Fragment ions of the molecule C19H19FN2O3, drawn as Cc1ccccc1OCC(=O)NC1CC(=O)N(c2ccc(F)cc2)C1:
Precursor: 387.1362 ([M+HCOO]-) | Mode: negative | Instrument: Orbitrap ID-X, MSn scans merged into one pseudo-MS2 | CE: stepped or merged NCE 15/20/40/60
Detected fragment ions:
#m/e	intensity
44.9978	0.04
106.0661	0.30
107.0498	0.19
164.0715	1.00
176.0517	0.10
341.1306	0.36
